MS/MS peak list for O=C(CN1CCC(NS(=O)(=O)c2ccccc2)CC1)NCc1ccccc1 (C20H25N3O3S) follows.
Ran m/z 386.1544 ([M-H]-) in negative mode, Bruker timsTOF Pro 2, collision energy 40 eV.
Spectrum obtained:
92.0505:11[C6H6N-] 141.0016:30[C6H5O2S-] 156.0124:100[C6H6NO2S-] 239.0848:6[C11H15N2O2S-] 386.1541:27[C20H24N3O3S-]
Collision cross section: 201.2
